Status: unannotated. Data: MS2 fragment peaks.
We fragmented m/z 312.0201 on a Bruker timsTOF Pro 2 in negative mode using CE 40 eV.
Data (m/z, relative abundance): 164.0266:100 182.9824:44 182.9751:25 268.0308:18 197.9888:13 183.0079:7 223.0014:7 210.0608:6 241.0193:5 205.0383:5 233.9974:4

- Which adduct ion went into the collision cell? [M-H]-
- Give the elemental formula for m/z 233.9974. C11H5ClNO3-
- What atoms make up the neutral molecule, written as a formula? C14H13Cl2NO3
- Functional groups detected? carboxylic acid, amide, benzene ring, aryl chloride
- Structure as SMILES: O=C(O)C1(C(=O)N2CCc3cc(Cl)cc(Cl)c3C2)CC1
- Name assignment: 1-(6,8-dichloro-1,2,3,4-tetrahydroisoquinoline-2-carbonyl)cyclopropane-1-carboxylic acid
